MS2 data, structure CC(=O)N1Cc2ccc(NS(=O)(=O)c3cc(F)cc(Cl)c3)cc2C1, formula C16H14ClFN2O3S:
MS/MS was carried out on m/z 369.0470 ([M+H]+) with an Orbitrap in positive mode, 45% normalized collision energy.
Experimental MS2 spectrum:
- 106.065;3
- 107.073;3
- 132.068;3
- 133.076;8
- 134.084;13
- 175.087;4
- 176.095;100
- 298.011;4
